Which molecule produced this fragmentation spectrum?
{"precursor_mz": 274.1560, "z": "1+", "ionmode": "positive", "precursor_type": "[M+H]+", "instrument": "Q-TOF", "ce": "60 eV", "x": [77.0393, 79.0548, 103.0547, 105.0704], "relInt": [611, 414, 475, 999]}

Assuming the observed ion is [M+H]+, M is 274.1560 - 1.0073 = 273.1487 Da.
Accurate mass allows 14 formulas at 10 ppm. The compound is C15H19N3O2 (+3.6 ppm, 8 rings plus double bonds).
Identify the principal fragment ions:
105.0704 C8H9+, loss of C7H11N3O2
103.0547 C8H7+, loss of C7H13N3O2
79.0548 C6H7+, loss of C9H13N3O2
77.0393 C6H5+, loss of C9H15N3O2; phenyl
Explained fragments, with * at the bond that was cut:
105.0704 *C(C)c1ccccc1
103.0547 *C(C)c1ccccc1
79.0548 *c1ccccc1
77.0393 *c1ccccc1
Verdict: Cc1noc(C)c1NC(=O)N(C)C(C)c1ccccc1 (formula C15H19N3O2).
